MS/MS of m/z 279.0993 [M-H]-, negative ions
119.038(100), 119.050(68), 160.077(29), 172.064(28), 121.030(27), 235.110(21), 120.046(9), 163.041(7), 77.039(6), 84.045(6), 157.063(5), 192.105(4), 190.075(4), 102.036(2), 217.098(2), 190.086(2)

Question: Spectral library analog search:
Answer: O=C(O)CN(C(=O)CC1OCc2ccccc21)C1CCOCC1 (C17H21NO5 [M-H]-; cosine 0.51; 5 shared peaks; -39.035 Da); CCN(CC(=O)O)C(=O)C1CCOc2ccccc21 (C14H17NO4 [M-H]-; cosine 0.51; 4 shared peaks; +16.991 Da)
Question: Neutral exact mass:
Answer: 280.1059
Question: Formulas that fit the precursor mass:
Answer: C14H20N2S2 (-0.8 ppm), C13H16N2O5 (+2.3 ppm), C11H13FN6O2 (-6.5 ppm); 27 CHNOPSFCl formulas within 10 ppm
Question: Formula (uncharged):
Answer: C13H16N2O5
Question: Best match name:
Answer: 4-[(1-carbamoyl-2-methoxy-1-methylethyl)carbamoyl]benzoic acid
Question: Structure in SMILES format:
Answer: COCC(C)(NC(=O)c1ccc(C(=O)O)cc1)C(N)=O
Question: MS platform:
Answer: Bruker timsTOF Pro 2
Question: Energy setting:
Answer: 40 eV
Question: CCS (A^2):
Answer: 175.2
